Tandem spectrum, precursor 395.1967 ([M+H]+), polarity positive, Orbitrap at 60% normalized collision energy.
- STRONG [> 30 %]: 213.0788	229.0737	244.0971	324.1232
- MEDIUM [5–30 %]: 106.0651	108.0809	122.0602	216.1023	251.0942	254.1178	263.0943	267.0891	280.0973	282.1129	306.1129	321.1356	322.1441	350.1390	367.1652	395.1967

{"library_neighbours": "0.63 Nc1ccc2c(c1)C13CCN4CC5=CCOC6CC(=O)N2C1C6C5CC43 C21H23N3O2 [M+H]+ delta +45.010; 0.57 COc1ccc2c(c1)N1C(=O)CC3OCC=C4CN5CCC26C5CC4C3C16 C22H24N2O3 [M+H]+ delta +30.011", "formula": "C23H26N2O4", "precursor_ion": "C23H27N2O4+", "fragments": "367.1652 C21H23N2O4+, 350.1390 C21H20NO4+, 324.1232 C19H18NO4+, 216.1023 C13H14NO2+, 213.0788 C13H11NO2+, 122.0602 C7H8NO+, 108.0809 C7H10N+, 106.0651 C7H8N+", "neutral_losses": "C2H4 (ethylene) to 367.1652", "class": "Alkaloids and derivatives > Strychnos alkaloids", "smiles": "COc1cc2c(cc1OC)C13CCN4CC5=CCOC6CC(=O)N2C1C6C5CC43", "name": "Brucine"}
